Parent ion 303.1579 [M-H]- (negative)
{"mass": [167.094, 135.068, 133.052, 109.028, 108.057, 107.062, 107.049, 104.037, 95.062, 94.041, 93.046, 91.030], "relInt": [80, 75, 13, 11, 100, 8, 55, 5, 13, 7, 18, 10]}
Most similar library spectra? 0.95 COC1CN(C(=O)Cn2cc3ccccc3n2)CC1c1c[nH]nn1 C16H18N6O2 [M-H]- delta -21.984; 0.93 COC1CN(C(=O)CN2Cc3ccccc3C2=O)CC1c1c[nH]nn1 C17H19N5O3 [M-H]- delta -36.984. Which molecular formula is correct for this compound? C14H20N6O2. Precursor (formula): C14H19N6O2-. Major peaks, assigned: 167.094 C7H11N4O-, 135.068 C6H7N4-, 108.057 C5H6N3-. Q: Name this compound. 2-(3,5-dimethyl-1H-pyrazol-1-yl)-1-[(3S,4S)-3-methoxy-4-(1H-1,2,3-triazol-4-yl)pyrrolidin-1-yl]ethan-1-one. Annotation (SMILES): COC1CN(C(=O)Cn2nc(C)cc2C)CC1c1c[nH]nn1. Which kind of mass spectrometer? Bruker timsTOF Pro 2. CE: 60 eV. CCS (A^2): 175.6.
